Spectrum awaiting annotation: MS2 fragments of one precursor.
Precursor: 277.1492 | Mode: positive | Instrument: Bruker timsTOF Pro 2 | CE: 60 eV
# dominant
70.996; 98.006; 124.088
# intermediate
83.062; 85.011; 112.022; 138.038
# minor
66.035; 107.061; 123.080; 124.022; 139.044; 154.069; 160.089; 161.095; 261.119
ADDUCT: [M+H]+
FORMULA: C14H20N4S
SMILES: Cc1nc(C)cc(NCc2csc(C(C)(C)C)n2)n1
NAME: N-[(2-tert-butyl-1,3-thiazol-4-yl)methyl]-2,6-dimethylpyrimidin-4-amine
